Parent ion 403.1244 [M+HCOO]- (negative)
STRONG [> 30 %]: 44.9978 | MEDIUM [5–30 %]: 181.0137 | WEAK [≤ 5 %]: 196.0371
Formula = C16H22O9
Precursor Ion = C17H23O11-
Fragments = 196.0371 C9H8O5-; 44.9978 CHO2-
Class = Carbohydrates and carbohydrate conjugates
Np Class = Terpenoids / Monoterpenoids
Smiles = COC(=O)c1cc(OC)c(OC2OC(C)C(O)C(O)C2O)c(OC)c1
Name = 3,5-Dimethoxy-4-[(alpha-L-rhamnopyranosyl)oxy]benzoic acid methyl ester
Reported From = Fagraea gracilipes
Instrument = Orbitrap ID-X
Collision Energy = NCE 60%
